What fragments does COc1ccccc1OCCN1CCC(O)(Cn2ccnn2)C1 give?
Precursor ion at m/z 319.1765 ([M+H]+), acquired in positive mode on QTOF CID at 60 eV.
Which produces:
68.0498;25.8 | 77.0389;72.8 | 79.0542;14.0 | 80.0499;59.9 | 82.0656;53.8 | 91.0547;34.0 | 94.0653;21.0 | 95.0491;22.0 | 96.0809;85.5 | 98.0601;33.6 | 108.0813;85.3 | 110.0969;100.0 | 112.0760;27.8 | 121.0287;41.7 | 122.0363;14.0
